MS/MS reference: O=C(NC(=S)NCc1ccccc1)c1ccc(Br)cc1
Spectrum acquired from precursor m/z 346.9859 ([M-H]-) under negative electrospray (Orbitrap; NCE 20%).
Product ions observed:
Mz = [197.955, 57.975, 288.002, 346.985, 312.997, 148.022, 41.998, 214.916];
I = [1000, 103, 102, 66, 35, 31, 21, 21];
ion = ["C7H5BrNO-", "CNS-", "", "C15H12BrN2OS-", "", "C8H6NS-", "CNO-", ""]
